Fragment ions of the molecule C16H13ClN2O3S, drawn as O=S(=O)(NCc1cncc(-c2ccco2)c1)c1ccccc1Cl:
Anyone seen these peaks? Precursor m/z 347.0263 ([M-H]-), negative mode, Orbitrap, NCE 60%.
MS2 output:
63.962=30 "O2S-"
64.970=100 "HO2S-"
144.046=31 "C9H6NO-"
